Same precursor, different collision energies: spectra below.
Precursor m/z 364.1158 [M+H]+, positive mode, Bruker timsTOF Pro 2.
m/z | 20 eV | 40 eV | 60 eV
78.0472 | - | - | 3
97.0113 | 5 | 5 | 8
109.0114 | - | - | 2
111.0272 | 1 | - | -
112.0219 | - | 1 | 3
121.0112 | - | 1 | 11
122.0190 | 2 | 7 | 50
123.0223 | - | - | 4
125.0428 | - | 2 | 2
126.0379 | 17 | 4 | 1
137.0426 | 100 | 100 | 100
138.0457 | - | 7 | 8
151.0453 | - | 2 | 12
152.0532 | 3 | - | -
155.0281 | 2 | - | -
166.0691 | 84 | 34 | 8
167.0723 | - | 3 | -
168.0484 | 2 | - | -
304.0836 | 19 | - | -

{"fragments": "304.0836 C16H18NOS2+; 166.0691 C9H12NS+; 151.0453 C8H9NS+; 137.0426 C8H9S+; 126.0379 C6H8NS+; 122.0190 C7H6S+; 121.0112 C7H5S+", "formula": "C17H21N3O2S2", "smiles": "NC(=O)NC(CC(=O)N(C)Cc1ccc(SC)cc1)c1cccs1", "name": "3-(carbamoylamino)-N-methyl-N-{[4-(methylsulfanyl)phenyl]methyl}-3-(thiophen-2-yl)propanamide"}
